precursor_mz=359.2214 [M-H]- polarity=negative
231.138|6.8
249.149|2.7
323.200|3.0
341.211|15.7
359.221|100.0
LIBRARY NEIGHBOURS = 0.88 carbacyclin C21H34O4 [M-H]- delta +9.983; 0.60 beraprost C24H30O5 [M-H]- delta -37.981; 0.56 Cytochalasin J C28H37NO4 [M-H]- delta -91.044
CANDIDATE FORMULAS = C17H32F4O3 (-0.2 ppm), C20H31F3O2 (+2.9 ppm), C22H32O4 (-3.8 ppm), C18H36N2OS2 (+4.9 ppm); 13 CHNOPSFCl formulas within 5 ppm
FORMULA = C22H32O4
FRAGMENTS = 341.211 C22H29O3-; 323.200 C22H27O2-; 231.138 C15H19O2-
SMILES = CC#CCC(C)C(O)C=CC1C(O)CC2CC(=CCCCC(=O)O)CC21
NAME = Iloprost
INSTRUMENT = Orbitrap ID-X
COLLISION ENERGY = 20% (normalized)
